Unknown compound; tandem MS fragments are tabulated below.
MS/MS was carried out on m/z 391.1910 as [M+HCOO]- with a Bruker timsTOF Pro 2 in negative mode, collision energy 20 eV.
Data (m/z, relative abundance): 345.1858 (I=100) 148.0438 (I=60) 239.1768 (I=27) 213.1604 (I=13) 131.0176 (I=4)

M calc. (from [M+HCOO]-): 391.1910 - 44.9982 = 346.1928 Da
Mass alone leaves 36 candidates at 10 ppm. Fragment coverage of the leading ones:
C14H24F2N6O2 -0.2 ppm, 100%
C16H30N2O4S +0.5 ppm, 100%
C17H23FN6O +3.1 ppm, 100%
C17H26N6S -3.4 ppm, 100%
C17H31FN2S2 +4.4 ppm, 100%
C16H30N2O4S and C17H26N6S explain the fragments about equally well. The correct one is C16H30N2O4S (+0.5 ppm, RDBE 3).
Going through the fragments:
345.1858 C16H29N2O4S-, loss of formic acid from the adduct (CH2O2)
239.1768 C13H23N2O2-, loss of C4H8O4S
213.1604 C11H21N2O2-, loss of C6H10O4S
148.0438 C5H10NO2S-, loss of C12H21NO4
131.0176 C5H7O2S-, loss of C12H24N2O4
Candidate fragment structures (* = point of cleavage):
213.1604 *N(*)C(=O)NC1CCOC(C(CC)CC)C1
148.0438 *N1CCS(=O)(=O)CC1C
131.0176 *CCS(=O)(=O)CC(*)C
Annotation: CCC(CC)C1CC(NC(=O)N2CCS(=O)(=O)CC2C)CCO1, C16H30N2O4S
